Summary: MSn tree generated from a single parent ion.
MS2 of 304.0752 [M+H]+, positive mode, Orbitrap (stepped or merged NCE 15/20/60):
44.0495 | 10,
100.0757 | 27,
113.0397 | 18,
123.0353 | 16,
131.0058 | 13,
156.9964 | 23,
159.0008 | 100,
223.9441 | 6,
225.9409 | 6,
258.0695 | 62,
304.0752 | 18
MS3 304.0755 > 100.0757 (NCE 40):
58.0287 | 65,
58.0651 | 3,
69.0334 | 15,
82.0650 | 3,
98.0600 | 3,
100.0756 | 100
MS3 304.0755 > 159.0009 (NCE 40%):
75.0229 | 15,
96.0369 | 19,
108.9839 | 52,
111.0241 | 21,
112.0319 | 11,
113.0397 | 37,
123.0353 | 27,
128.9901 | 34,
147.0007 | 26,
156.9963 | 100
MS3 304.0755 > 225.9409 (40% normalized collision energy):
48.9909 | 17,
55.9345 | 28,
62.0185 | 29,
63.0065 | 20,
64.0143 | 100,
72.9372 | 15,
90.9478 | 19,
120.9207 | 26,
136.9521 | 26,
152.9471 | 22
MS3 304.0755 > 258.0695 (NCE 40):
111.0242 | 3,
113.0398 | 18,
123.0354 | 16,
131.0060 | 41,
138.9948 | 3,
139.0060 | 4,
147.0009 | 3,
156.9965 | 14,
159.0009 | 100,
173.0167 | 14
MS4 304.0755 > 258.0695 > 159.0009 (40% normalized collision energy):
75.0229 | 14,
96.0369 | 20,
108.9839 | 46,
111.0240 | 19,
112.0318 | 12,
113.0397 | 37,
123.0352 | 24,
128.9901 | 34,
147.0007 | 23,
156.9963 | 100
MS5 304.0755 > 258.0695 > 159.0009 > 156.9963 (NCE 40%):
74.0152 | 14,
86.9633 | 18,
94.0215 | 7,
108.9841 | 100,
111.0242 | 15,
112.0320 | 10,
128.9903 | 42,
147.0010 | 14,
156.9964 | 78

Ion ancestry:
C13H16ClFNO4+ -(C8H6ClFO3)-> C5H10NO+
C13H16ClFNO4+ -(C6H11NO3)-> C7H5ClFO+
C13H16ClFNO4+ -(CH2O2)-> C12H14ClFNO2+ -(C5H9NO)-> C7H5ClFO+
FORMULA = C13H15ClFNO4
SMILES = CN(CCCC(=O)O)C(=O)COc1ccc(F)cc1Cl
